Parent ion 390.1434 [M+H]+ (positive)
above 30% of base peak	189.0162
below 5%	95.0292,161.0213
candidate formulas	C18H23F3NO3P (-1.6 ppm), C20H18F3N3O2 (+2.6 ppm), C10H25ClN7O5P (+4.6 ppm), C10H22ClF2N9OS (+9.4 ppm); 115 CHNOPSFCl formulas within 10 ppm
formula	C20H18F3N3O2
fragments	189.0162 C8H4F3O2+; 161.0213 C7H4F3O+
rdbe	12
groups	amide; aniline nitrogen; nitrile; benzene ring; trifluoromethyl
smiles	c1cc(OC(F)(F)F)ccc1C(=O)N1CCCN(c2ccccc2C#N)CC1
name	2-{4-[4-(trifluoromethoxy)benzoyl]-1,4-diazepan-1-yl}benzonitrile
instrument	Bruker timsTOF Pro 2
collision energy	40 eV
ccs	186.0
